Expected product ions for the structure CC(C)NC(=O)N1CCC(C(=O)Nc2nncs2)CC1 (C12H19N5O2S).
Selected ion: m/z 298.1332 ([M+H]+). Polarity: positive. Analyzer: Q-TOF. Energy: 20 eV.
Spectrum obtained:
#1 m/z = 84.081, intensity = 0.03
#2 m/z = 112.077, intensity = 1.00
#3 m/z = 213.081, intensity = 0.12
#4 m/z = 239.060, intensity = 0.10
#5 m/z = 298.134, intensity = 0.12
Ion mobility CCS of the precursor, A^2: 164.5
